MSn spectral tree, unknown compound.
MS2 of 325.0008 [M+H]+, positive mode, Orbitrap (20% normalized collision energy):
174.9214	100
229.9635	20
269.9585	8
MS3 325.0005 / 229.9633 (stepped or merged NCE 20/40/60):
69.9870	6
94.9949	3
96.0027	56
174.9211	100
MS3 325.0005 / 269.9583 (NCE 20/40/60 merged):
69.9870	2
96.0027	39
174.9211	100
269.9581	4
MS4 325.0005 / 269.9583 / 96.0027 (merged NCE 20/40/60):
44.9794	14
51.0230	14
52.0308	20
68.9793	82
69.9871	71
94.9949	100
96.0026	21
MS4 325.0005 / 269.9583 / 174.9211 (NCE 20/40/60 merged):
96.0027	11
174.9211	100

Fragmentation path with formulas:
C13H14BrN2OS+, minus C5H5NO gives C8H9BrNS+
C13H14BrN2OS+, minus C3H5N gives C10H9BrNOS+, minus C5H5BrNO gives C5H4S+
C13H14BrN2OS+, minus C3H5N gives C10H9BrNOS+, minus C5H5NO gives C5H4BrS+
1. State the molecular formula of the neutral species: C13H13BrN2OS
2. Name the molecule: 4-({1-[(5-bromothiophen-2-yl)methyl]azetidin-3-yl}oxy)pyridine
3. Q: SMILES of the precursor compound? Brc1ccc(CN2CC(Oc3ccncc3)C2)s1
